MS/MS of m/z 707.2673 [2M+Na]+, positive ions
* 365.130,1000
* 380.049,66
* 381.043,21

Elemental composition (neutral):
C19H22N2O2S
Which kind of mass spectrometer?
Bruker timsTOF Pro 2
Collision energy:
60 eV
Collision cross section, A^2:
247.9
